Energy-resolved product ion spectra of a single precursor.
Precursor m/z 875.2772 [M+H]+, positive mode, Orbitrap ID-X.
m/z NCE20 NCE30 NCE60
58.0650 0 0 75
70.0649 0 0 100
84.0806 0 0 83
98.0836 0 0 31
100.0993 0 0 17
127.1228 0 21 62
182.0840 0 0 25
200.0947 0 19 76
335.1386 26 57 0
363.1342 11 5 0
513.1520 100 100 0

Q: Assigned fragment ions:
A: 127.1228 C7H15N2+, 100.0993 C5H12N2+, 98.0836 C5H10N2+, 84.0806 C5H10N+, 70.0649 C4H8N+, 58.0650 C3H8N+
Q: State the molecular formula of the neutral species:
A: C47H44ClFN6O6S
Q: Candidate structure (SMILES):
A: COc1ccccc1-c1nccc(COc2ccccc2CC(Oc2ncnc3sc(-c4ccc(F)cc4)c(-c4ccc(OCCN5CCN(C)CC5)c(Cl)c4C)c23)C(=O)O)n1
